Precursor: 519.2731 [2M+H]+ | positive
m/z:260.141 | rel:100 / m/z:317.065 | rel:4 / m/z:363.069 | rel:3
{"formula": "C14H17N3O2", "fragments": "260.141 C14H18N3O2+", "instrument": "Bruker timsTOF Pro 2", "collision_energy": "20 eV", "ccs": "212.7"}
